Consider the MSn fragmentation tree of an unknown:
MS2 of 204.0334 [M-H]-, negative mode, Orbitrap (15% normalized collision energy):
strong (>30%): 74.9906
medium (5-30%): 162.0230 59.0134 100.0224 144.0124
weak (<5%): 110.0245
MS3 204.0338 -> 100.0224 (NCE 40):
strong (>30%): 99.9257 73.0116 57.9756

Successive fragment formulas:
C7H10NO4S- -(C3H4O4)-> C4H6NS-
- Formula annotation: C7H11NO4S
- How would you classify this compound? Organic acids and derivatives > Carboxylic acids and derivatives > Amino acids, peptides, and analogues
- Which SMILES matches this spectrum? CC(=O)NC(CSC(C)=O)C(=O)O
- Putative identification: Dacisteine
